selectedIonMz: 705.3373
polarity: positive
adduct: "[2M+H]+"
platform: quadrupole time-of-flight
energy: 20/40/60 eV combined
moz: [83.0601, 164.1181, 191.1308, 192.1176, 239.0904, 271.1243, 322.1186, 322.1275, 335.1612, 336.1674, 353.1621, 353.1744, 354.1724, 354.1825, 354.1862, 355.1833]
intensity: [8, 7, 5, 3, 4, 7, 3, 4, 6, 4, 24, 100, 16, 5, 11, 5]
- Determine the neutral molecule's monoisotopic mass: 352.1648
- Ion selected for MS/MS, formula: C36H41N12O4+
- MS2 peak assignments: 335.1612 C18H19N6O+, 191.1308 C10H15N4+, 164.1181 C9H14N3+, 83.0601 C4H7N2+
- Label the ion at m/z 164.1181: C9H14N3+
- So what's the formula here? C18H20N6O2
- How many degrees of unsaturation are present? 12
- Functional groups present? amide; lactam; benzene ring; imidazole; pyrazole
- Write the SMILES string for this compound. CN1C(=O)CCC(NC(=O)c2n[nH]c3ccccc23)C1c1nccn1C
